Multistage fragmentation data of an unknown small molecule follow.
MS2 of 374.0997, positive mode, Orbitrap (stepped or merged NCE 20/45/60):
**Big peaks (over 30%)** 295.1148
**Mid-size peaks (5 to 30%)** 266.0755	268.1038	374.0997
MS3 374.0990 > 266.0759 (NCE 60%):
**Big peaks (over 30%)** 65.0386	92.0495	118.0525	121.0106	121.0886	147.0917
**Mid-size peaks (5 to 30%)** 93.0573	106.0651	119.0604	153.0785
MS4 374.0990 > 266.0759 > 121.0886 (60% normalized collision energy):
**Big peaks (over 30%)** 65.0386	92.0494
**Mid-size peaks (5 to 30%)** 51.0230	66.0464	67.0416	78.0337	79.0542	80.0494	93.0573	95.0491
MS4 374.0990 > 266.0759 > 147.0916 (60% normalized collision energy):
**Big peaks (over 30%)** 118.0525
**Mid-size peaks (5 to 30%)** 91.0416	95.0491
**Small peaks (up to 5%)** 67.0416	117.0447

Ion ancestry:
C18H20N3O2S2+ -(C3H8O2S)-> C15H12N3S+ -(C7HN2S)-> C8H11N+
ADDUCT: [M+H]+
FORMULA: C18H19N3O2S2
SMILES: c1(-c2nc(-c3ccc(NS(C)(=O)=O)cc3)cs2)ccnc(CCC)c1
